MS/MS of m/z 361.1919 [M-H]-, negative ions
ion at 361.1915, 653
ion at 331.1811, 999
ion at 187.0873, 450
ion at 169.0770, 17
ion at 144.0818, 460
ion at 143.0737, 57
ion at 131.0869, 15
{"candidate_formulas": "C23H26N2O2 (-0.7 ppm), C11H29F2N6O3P (-4.2 ppm), C12H29ClF2N6O2 (-4.6 ppm); 41 CHNOPSFCl formulas within 10 ppm", "formula": "C23H26N2O2", "fragments": "331.1811 C22H23N2O-, 187.0873 C11H11N2O-, 144.0818 C10H10N-, 143.0737 C10H9N-", "smiles": "c1ccc(C2(CO)CCCN(C(=O)c3cc4c(C)cc(C)cc4[nH]3)C2)cc1", "name": "[1-(4,6-dimethyl-1H-indole-2-carbonyl)-3-phenylpiperidin-3-yl]methanol", "instrument": "Bruker timsTOF Pro 2", "collision_energy": "stepped 20/40/60 eV", "ccs": "193.4"}
